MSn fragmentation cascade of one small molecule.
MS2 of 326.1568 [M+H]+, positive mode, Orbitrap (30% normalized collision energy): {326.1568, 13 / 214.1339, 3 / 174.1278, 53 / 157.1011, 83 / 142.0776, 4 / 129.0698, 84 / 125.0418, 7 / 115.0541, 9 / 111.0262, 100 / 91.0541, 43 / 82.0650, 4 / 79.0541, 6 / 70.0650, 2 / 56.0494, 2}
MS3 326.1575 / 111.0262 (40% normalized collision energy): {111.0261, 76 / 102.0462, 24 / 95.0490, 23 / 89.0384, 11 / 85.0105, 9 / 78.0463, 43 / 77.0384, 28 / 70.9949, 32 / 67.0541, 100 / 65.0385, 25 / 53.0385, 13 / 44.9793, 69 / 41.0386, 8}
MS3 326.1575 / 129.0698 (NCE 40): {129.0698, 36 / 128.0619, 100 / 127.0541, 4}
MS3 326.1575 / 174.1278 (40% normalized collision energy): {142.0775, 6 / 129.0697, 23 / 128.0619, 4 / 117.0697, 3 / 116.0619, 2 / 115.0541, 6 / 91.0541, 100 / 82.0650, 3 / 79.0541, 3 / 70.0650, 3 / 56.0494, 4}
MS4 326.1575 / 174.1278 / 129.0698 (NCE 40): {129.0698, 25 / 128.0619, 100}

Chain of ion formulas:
C20H24NOS+, minus C14H17NO gives C6H7S+
C20H24NOS+, minus C10H15NOS gives C10H9+
C20H24NOS+, minus C8H8OS gives C12H16N+, minus C2H7N gives C10H9+
FORMULA: C20H23NOS
SMILES: Cc1ccsc1CCC(=O)N1CC2(CC(c3ccccc3)C2)C1
